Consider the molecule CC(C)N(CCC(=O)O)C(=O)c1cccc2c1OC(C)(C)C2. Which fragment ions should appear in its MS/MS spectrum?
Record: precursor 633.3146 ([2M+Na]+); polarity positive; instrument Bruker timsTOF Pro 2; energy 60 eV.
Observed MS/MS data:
(328.1522 72) [C17H23NNaO4+]
(215.0689 100)
(197.0583 9) [C11H10NaO2+]
(175.0742 10) [C11H11O2+]
(136.0756 7)
(136.0720 3) [C6H11NNaO+]
CCS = 237.3
